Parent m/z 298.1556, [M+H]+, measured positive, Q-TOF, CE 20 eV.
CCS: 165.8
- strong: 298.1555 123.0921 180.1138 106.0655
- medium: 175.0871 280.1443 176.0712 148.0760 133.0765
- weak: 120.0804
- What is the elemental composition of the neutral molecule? C17H19N3O2
- SMILES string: n1ccccc1CCNC(=O)CNC(=O)Cc1ccccc1
